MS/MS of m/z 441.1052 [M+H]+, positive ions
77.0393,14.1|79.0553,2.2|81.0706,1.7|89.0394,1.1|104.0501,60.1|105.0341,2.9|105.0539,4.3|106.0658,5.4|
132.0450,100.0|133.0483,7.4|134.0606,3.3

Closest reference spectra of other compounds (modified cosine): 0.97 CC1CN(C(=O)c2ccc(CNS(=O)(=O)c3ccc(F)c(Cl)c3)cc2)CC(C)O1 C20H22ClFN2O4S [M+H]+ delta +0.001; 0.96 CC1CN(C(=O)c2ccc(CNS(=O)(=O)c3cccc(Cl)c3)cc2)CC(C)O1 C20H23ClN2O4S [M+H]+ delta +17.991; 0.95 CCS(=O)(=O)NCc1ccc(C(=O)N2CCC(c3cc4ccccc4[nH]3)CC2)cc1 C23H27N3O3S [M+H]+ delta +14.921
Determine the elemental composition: C20H22ClFN2O4S
m/z 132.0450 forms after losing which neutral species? C12H17ClFNO3S
From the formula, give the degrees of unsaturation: 10
Best-matching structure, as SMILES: O1CCCCC1CNC(=O)c1ccc(CNS(=O)(=O)c2ccc(F)c(Cl)c2)cc1
MS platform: Bruker timsTOF Pro 2
Collision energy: 60 eV
Collision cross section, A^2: 197.2
